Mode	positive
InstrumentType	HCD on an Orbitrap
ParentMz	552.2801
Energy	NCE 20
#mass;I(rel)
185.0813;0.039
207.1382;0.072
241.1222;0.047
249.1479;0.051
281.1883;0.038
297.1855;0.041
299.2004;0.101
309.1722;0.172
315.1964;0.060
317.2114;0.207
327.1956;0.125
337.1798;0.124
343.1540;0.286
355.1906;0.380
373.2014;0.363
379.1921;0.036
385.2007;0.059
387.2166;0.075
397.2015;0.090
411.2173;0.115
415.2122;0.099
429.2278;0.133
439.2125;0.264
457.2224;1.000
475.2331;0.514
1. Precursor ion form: [M+NH4]+
2. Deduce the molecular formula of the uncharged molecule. C28H38O10
3. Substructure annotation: ester, lactone, ketone, alcohol, methoxy
4. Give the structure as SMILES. C=C1CC2C3(C)C(O)CC(=O)C(C)(C)C3C(O)C(OC(C)=O)C2(C)C2C(=O)OC(C)(C(=O)OC)C(=O)C12C
